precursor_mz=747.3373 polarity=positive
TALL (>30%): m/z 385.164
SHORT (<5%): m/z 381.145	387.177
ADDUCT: [2M+Na]+
FORMULA: C21H22N4O2
INSTRUMENT: Bruker timsTOF Pro 2
COLLISION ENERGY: stepped 20/40/60 eV
CCS: 260.6
